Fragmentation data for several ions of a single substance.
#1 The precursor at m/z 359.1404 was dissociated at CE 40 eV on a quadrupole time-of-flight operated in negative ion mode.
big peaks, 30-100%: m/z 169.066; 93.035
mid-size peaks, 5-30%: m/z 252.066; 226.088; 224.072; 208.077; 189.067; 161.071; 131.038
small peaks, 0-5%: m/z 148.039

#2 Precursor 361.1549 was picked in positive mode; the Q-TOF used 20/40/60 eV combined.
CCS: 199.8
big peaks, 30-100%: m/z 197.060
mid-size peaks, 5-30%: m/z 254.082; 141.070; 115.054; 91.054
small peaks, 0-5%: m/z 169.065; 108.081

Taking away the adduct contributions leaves 360.1477 from 359.1404 as [M-H]-; 360.1476 from 361.1549 as [M+H]+.
FORMULA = C22H20N2O3
FRAGMENTS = from the [M+H]+ precursor, 254.082 C15H12NO3+; 197.060 C13H9O2+; 141.070 C11H9+; 108.081 C7H10N+; 91.054 C7H7+
SMILES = c1ccccc1Oc1ccc(C(=O)NCC(=O)NCc2ccccc2)cc1
